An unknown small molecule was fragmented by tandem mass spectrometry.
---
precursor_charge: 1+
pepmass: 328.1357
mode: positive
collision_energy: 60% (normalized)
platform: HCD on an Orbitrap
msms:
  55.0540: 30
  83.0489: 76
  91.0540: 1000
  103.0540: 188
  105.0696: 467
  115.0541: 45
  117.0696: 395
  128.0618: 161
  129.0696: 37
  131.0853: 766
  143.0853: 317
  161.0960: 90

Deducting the [M+H-H2O]+ adduct from the precursor gives 328.1357 + 17.0033 = 345.1390 Da.
Accurate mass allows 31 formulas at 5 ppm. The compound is C19H23NO3S (-2.5 ppm, 9 rings plus double bonds).
Proposed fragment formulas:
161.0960 C11H13O+, loss of C8H9NOS
143.0853 C11H11+, loss of C8H11NO2S
131.0853 C10H11+, loss of C9H11NO2S
128.0618 C10H8+, loss of C9H14NO2S
117.0696 C9H9+, loss of C10H13NO2S
105.0696 C8H9+, loss of C11H13NO2S
103.0540 C8H7+, loss of C11H15NO2S
91.0540 C7H7+, loss of C12H15NO2S
83.0489 C5H7O+, loss of C14H15NOS
Matched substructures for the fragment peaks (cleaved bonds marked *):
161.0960 *C1(c2ccccc2)CCOCC1
83.0489 *C1(*)CCOCC1
The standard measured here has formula C19H23NO3S and structure C(C)(O)(CNC(=O)C1(c2ccccc2)CCOCC1)c1cccs1.
The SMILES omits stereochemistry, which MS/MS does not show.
